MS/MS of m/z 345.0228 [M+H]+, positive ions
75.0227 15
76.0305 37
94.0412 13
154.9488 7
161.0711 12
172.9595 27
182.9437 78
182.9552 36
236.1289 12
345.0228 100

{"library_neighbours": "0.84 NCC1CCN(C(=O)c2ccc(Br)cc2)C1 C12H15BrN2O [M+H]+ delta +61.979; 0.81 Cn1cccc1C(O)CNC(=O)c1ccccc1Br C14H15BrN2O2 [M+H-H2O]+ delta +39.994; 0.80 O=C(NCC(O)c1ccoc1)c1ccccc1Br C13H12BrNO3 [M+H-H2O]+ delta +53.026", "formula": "C16H13BrN2O2", "fragments": "182.9437 C7H4BrO+; 76.0305 C6H4+; 75.0227 C6H3+", "rdbe": "11", "smiles": "CN1C(=O)Cc2cc(NC(=O)c3cccc(Br)c3)ccc21", "instrument": "Orbitrap ID-X, MSn scans merged into one pseudo-MS2", "collision_energy": "merged NCE 20/30/40/60"}
